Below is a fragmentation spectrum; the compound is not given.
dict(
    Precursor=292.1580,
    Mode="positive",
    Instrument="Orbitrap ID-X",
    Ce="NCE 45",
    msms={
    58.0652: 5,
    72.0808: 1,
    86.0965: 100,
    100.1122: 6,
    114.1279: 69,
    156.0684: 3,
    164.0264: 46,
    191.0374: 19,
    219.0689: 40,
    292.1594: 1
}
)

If [M+H]+ is correct, the neutral compound is 292.1580 - 1.0073 = 291.1507 Da.
Only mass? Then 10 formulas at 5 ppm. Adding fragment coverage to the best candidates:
C11H19F2N5O2 +0.1 ppm, 84%
C13H25NO4S +1.0 ppm, 83%
C16H22ClN3 +1.7 ppm, 100%
C14H21N5S -3.6 ppm, 64%
C14H18FN5O +4.1 ppm, 64%
Record: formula C16H22ClN3; mass accuracy +1.7 ppm; RDBE 7; chosen by fragment support.
Peak-by-peak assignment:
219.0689 C12H12ClN2+, loss of diethylamine (C4H11N)
191.0374 C10H8ClN2+, loss of C6H15N
164.0264 C9H7ClN+, loss of C7H16N2
114.1279 C7H16N+, loss of C9H7ClN2
100.1122 C6H14N+, loss of C10H9ClN2
86.0965 C5H12N+, loss of C11H11ClN2
58.0652 C3H8N+, loss of C13H15ClN2
Substructure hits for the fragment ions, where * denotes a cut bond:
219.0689 *CCCNc1ccnc2cc(Cl)ccc12
191.0374 *CNc1ccnc2cc(Cl)ccc12
164.0264 *c1ccnc2cc(Cl)ccc12
114.1279 *CCCN(CC)CC
The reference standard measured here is AQ-13 free base, C16H22ClN3, CCN(CC)CCCNc1ccnc2cc(Cl)ccc12.
